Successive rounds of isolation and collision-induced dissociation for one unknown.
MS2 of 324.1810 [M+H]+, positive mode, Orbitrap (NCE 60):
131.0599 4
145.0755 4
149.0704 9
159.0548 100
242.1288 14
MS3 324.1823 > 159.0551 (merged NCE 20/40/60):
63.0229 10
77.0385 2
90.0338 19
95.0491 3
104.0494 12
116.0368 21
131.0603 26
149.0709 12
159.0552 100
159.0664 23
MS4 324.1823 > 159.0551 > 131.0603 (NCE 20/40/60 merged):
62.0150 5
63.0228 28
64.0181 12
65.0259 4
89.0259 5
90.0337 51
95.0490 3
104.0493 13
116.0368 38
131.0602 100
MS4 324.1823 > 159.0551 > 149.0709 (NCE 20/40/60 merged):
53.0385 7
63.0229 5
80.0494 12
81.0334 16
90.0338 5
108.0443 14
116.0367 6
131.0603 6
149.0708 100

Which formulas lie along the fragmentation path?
C18H22N5O+ -(C9H15N3)-> C9H7N2O+ -(CO)-> C8H7N2+
formula: C18H21N5O
smiles: Cc1nccn1CC1CCCN1C(=O)c1ccc2c(c1)ncn2C
